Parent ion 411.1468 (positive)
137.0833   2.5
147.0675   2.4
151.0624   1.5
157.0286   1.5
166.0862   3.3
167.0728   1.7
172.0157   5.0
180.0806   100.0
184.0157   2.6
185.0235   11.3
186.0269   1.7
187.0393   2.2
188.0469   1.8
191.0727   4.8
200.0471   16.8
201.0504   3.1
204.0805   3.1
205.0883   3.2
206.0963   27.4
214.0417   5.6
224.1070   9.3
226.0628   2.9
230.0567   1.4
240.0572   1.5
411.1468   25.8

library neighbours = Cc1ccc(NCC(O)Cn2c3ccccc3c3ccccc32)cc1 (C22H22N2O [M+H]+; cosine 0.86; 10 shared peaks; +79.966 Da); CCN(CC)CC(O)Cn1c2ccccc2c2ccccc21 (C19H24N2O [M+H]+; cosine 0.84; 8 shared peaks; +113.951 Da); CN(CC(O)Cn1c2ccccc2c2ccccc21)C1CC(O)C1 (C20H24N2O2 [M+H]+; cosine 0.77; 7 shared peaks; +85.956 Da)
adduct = [M+H]+
neutral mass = 410.1397
formula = C23H23ClN2O3
precursor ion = C23H24ClN2O3+
smiles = c1(OC)cc(NCC(O)Cn2c3ccccc3c3ccccc32)c(OC)cc1Cl
instrument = Orbitrap ID-X
collision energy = merged NCE 20/30/60
